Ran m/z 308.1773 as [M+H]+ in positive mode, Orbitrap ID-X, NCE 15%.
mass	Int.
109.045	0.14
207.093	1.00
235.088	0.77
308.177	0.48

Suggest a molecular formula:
C16H22FN3O2
Putative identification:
2-{3-[(4-FLUOROPHENYL)METHYL]-2-OXOIMIDAZOLIDIN-1-YL}-N-(2-METHYLPROPYL)ACETAMIDE
Predicted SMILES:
CC(C)CNC(=O)CN1CCN(Cc2ccc(F)cc2)C1=O
